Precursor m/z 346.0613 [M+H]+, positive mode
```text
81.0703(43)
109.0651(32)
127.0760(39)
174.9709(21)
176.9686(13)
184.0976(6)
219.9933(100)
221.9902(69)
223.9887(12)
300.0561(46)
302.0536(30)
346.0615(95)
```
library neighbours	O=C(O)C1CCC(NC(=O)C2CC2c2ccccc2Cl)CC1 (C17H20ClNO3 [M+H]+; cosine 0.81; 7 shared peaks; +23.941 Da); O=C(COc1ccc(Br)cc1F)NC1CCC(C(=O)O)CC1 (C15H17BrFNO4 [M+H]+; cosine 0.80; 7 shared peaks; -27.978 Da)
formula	C15H17Cl2NO4
precursor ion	C15H18Cl2NO4+
fragments	300.0561 C14H16Cl2NO2+, 219.9933 C8H8Cl2NO2+, 184.0976 C9H14NO3+, 174.9709 C7H5Cl2O+, 127.0760 C7H11O2+, 109.0651 C7H9O+, 81.0703 C6H9+
smiles	O=C(COc1cc(Cl)ccc1Cl)NC1CCC(C(=O)O)CC1
name	4-[2-(2,5-dichlorophenoxy)acetamido]cyclohexane-1-carboxylic acid
instrument	Bruker timsTOF Pro 2
collision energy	20 eV
ccs	185.5
